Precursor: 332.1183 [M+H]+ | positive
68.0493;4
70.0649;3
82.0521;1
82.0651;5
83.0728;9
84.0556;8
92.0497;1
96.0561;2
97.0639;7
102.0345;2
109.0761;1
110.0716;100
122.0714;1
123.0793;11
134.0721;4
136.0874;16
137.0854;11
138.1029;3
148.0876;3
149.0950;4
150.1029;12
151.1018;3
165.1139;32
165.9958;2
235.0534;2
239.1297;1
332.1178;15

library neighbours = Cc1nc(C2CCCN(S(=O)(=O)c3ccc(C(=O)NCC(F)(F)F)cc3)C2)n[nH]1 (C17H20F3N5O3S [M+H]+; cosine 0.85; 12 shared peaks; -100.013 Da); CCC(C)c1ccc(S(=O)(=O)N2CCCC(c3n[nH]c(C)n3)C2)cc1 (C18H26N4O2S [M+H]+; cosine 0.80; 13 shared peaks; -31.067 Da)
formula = C15H17N5O2S
smiles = Cc1nc(C2CCCN(S(=O)(=O)c3ccccc3C#N)C2)n[nH]1
instrument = Bruker timsTOF Pro 2
collision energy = 40 eV
ccs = 170.3
